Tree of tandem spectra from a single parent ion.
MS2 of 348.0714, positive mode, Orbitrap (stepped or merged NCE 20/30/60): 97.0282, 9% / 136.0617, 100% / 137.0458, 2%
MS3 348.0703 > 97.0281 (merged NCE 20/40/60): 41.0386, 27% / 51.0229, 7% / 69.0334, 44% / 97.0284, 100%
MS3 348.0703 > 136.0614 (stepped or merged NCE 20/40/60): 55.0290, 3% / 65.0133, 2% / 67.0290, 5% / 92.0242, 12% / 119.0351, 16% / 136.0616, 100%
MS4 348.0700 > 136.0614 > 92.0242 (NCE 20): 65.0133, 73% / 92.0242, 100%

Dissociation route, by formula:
C10H15N5O7P+ -(C5H10N5O5P)-> C5H5O2+
C10H15N5O7P+ -(C5H9O7P)-> C5H6N5+ -(CH4N2)-> C4H2N3+
1. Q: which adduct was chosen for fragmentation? [M+H]+
2. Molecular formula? C10H14N5O7P
3. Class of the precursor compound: Nucleosides, nucleotides, and analogues > Purine nucleotides > Purine ribonucleotides
4. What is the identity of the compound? 5'-adenylic acid
5. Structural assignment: Nc1ncnc2c1ncn2C1OC(COP(=O)(O)O)C(O)C1O
